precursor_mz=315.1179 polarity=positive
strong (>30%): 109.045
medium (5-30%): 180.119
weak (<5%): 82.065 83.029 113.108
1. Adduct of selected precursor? [M+H]+
2. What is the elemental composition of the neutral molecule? C14H19FN2O3S
3. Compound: (3S)-3-ethyl-4-[(3-fluorophenyl)methanesulfonyl]-1,4-diazepan-2-one
4. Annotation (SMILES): CCC1C(=O)NCCCN1S(=O)(=O)Cc1cccc(F)c1
5. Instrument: Bruker timsTOF Pro 2
6. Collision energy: 40 eV
7. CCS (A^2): 164.8
